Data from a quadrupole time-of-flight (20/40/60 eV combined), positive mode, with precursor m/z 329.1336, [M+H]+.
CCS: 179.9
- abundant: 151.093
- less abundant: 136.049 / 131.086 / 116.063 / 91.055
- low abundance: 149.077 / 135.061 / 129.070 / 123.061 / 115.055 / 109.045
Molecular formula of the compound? C15H21FN2O3S
Structure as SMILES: Cc1cc(C(C)NC(=O)N2CCS(=O)(=O)CC2)cc(C)c1F
